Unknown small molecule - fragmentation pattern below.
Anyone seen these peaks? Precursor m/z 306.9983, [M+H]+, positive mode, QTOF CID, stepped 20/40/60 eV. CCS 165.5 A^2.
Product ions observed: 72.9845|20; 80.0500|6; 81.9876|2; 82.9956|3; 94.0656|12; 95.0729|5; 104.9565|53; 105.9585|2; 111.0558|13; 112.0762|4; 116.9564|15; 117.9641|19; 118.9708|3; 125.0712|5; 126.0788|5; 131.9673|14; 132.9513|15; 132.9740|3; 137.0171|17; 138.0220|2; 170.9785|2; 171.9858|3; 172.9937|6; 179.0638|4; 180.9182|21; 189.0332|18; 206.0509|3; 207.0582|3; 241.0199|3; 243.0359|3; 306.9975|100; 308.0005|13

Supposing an [M+H]+ ion, M works out to 306.9983 - 1.0073 = 305.9910 Da.
84 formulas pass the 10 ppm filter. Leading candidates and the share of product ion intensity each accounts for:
C7H12ClFN2O4S2 -0.3 ppm, 80%
C8H5ClF2N6OS +2.6 ppm, 67%
C6H10ClF2N4O2PS -2.8 ppm, 91%
C7H10Cl2F2N4OS -3.3 ppm, 67%
C10H11ClN2O3S2 +3.5 ppm, 93%
Parsimony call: C10H11ClN2O3S2 (+3.5 ppm, RDBE 6) beats C6H10ClF2N4O2PS, which covers the fragments equally but needs more heteroatom kinds.
Assigned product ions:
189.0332 C6H9N2O3S+, loss of C4H3ClS
180.9182 C4H2ClO2S2+, loss of C6H10N2O
117.9641 C4H3ClS+, loss of C6H9N2O3S
116.9564 C4H2ClS+, loss of C6H10N2O3S
111.0558 C5H7N2O+, loss of C5H5ClO2S2
Best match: CC(C)c1cc(NS(=O)(=O)c2ccc(Cl)s2)no1 [C10H11ClN2O3S2]
